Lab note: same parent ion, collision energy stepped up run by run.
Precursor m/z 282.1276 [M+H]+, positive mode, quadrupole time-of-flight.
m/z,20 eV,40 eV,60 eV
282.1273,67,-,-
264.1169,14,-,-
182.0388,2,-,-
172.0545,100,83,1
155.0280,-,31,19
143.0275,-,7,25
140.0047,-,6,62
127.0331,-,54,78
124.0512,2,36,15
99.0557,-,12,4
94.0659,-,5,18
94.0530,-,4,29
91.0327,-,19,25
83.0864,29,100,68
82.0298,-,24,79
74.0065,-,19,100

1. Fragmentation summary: 264.1169 C13H18N3OS+; 172.0545 C6H10N3OS+; 155.0280 C6H7N2OS+; 143.0275 C5H7N2OS+; 140.0047 C5H4N2OS+; 127.0331 C5H7N2S+; 124.0512 C5H6N3O+; 94.0659 C6H8N+
2. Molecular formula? C13H19N3O2S
3. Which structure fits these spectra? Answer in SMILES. C=C(C)CC(C)C(=O)NCc1cc(=O)nc(SC)[nH]1
